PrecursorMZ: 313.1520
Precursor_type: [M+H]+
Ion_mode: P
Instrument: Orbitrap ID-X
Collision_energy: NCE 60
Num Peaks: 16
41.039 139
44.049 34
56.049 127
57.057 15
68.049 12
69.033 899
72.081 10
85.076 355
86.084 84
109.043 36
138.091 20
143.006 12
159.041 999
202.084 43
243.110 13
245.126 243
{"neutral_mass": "312.1449", "precursor_ion": "C16H20F3N2O+", "fragments": "245.126 C12H16F3N2+; 159.041 C8H6F3+; 85.076 C4H9N2+; 69.033 C4H5O+; 41.039 C3H5+", "formula": "C16H19F3N2O", "rdbe": "7", "groups": "amide, tertiary amine, benzene ring, piperazine, trifluoromethyl", "smiles": "O=C(C1CC1)N1CCN(Cc2ccc(C(F)(F)F)cc2)CC1"}
